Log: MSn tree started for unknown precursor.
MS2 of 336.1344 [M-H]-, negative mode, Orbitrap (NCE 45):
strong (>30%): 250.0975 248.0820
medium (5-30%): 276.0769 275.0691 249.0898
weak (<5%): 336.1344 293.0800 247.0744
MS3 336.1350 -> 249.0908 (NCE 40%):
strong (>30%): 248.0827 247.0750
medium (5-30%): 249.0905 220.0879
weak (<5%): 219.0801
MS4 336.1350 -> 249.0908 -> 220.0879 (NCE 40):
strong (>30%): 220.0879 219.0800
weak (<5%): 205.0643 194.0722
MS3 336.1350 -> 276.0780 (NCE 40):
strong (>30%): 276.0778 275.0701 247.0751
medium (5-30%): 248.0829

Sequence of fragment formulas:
C19H18N3O3- -(C4H7O2)-> C15H11N3O- -(CHO)-> C14H10N3-
C19H18N3O3- -(C3H8O)-> C16H10N3O2-
1. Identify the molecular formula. C19H19N3O3
2. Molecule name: PROPAN-2-YL 4-[(4-HYDROXYPHENYL)AMINO]-7-METHYL-1,8-NAPHTHYRIDINE-3-CARBOXYLATE
3. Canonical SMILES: c1(C(=O)OC(C)C)cnc2nc(C)ccc2c1Nc1ccc(O)cc1
